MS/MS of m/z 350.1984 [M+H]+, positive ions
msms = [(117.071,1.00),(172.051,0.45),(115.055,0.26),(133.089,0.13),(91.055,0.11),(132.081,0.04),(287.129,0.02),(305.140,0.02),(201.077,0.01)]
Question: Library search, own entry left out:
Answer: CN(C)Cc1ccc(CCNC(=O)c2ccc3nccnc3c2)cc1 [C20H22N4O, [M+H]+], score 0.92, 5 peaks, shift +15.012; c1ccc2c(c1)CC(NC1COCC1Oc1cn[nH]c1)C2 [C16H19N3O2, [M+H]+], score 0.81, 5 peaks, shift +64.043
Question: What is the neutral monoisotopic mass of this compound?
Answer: 349.1903
Question: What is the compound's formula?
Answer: C20H23N5O
Question: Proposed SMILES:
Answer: CN(C)CCc1ccc(CNC(=O)c2cnn(-c3ccccc3)n2)cc1
Question: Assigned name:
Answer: N-({4-[2-(dimethylamino)ethyl]phenyl}methyl)-2-phenyl-2H-1,2,3-triazole-4-carboxamide
Question: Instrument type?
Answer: Bruker timsTOF Pro 2
Question: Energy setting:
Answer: 40 eV
Question: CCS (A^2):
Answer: 188.4
